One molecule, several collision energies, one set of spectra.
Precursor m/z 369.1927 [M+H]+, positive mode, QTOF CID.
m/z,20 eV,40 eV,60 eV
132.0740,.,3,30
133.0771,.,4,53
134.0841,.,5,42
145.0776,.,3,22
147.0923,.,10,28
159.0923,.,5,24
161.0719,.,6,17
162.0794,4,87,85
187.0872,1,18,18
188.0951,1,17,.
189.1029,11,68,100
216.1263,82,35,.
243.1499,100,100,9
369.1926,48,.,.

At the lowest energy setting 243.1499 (C15H19N2O+) is the base peak; at the highest, 189.1029 (C11H13N2O+) is.
Give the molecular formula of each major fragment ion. 243.1499 C15H19N2O+, 216.1263 C13H16N2O+, 189.1029 C11H13N2O+, 188.0951 C11H12N2O+, 187.0872 C11H11N2O+, 162.0794 C9H10N2O+, 161.0719 C9H9N2O+, 159.0923 C10H11N2+. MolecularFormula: C20H24N4O3. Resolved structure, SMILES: Cc1cc(NC(=O)C(C)Nc2ccc3c(c2)CCC(=O)N3CC2CC2)no1.
